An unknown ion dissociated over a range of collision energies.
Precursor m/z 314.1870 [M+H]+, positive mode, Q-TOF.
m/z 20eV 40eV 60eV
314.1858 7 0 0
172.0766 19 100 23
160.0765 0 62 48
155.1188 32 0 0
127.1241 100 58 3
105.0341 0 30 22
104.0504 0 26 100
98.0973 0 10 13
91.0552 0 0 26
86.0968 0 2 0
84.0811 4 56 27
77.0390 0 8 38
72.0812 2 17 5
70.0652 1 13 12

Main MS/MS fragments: 172.0766 C11H10NO+, 160.0765 C10H10NO+, 155.1188 C8H15N2O+, 127.1241 C7H15N2+, 98.0973 C6H12N+, 84.0811 C5H10N+, 77.0390 C6H5+, 72.0812 C4H10N+
Neutral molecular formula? C18H23N3O2
Give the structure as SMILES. c1(-c2nc(C)c(CN3CCCNC(=O)C3CC)o2)ccccc1
